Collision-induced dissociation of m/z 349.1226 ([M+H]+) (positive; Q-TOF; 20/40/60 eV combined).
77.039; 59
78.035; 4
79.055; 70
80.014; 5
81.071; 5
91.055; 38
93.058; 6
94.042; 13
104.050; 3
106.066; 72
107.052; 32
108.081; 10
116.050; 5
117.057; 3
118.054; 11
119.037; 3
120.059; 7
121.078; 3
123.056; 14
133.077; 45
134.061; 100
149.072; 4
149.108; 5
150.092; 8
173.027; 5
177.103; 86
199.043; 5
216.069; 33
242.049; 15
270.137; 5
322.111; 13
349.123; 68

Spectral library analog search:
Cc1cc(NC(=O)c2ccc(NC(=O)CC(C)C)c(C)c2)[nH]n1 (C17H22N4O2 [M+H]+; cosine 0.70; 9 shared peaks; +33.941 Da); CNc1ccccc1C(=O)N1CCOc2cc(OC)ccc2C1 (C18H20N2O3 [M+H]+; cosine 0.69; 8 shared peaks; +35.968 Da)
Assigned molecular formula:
C17H20N2O4S
What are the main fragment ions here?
216.069 C9H14NO3S+, 177.103 C10H13N2O+, 134.061 C8H8NO+, 133.077 C8H9N2+, 106.066 C7H8N+, 91.055 C7H7+, 79.055 C6H7+, 77.039 C6H5+
Are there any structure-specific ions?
77.039 = phenyl
Which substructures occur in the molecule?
amide; sulfone; nitrile; benzene ring
Compound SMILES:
O=S(C)(=O)c1ccc(OCCNC(=O)C2(C#N)CC3(CC3)C2)cc1
